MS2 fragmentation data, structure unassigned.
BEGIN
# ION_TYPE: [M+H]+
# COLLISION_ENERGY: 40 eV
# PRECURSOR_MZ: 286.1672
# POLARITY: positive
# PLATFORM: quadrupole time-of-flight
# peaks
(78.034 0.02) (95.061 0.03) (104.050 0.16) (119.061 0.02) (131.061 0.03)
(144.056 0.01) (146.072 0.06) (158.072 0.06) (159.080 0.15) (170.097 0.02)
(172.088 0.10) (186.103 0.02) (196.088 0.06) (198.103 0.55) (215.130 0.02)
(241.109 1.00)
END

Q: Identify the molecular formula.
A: C15H19N5O
Q: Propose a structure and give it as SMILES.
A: CCNC(=O)NC1CCc2nnc(-c3ccccc3)n2C1
Q: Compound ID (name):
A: 3-ethyl-1-{3-phenyl-5H,6H,7H,8H-[1,2,4]triazolo[4,3-a]pyridin-6-yl}urea
